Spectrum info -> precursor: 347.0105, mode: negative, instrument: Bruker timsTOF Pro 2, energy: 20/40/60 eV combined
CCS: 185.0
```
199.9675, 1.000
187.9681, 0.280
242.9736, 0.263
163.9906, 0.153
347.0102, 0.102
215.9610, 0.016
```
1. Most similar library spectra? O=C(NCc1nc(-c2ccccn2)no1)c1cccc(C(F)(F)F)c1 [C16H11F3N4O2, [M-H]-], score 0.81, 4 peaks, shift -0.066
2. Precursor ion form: [M-H]-
3. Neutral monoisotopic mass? 348.0181
4. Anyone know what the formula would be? C15H10Cl2N4O2
5. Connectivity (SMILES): O=C(NCc1nc(-c2ccccn2)no1)c1ccc(Cl)c(Cl)c1
